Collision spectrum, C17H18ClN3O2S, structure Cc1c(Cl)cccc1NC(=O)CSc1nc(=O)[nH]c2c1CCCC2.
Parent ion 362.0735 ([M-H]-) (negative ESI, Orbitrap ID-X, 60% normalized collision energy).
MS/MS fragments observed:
big peaks (over 30%): 214.0088, 181.0431, 140.0264, 72.9747, 41.9980
mid-size peaks (5 to 30%): 288.0898, 171.0031, 156.9875, 155.9797, 46.9955
small peaks (up to 5%): 195.0585, 170.9665, 161.0710, 147.0556, 60.9747
